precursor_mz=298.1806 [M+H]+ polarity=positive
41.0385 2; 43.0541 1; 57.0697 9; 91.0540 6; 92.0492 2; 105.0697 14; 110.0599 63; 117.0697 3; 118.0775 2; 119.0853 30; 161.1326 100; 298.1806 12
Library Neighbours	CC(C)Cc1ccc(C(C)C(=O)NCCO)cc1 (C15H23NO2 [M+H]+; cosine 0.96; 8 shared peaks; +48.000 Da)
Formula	C19H23NO2
Fragments	161.1326 C12H17+, 119.0853 C9H11+, 110.0599 C6H8NO+, 105.0697 C8H9+, 91.0540 C7H7+, 57.0697 C4H9+
Diagnostic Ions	91.0540 = benzyl/tropylium; 57.0697 = butyl cation
Rdbe	9
Class	Monoterpenoids
Smiles	CC(C)Cc1ccc(C(C)C(=O)OCc2ccccn2)cc1
Name	ibuprofen piconol
Instrument	Orbitrap ID-X
Collision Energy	merged NCE 20/30/60
